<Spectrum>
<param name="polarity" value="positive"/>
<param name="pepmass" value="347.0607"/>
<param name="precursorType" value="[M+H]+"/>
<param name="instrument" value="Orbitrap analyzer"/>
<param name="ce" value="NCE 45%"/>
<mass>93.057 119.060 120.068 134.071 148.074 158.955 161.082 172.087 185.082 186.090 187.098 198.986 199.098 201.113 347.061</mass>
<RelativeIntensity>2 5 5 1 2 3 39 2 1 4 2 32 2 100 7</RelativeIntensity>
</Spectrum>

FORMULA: C14H15BrN6
SMILES: Cn1c(N2CC(Cn3cc(Br)cn3)C2)nc2cccnc21
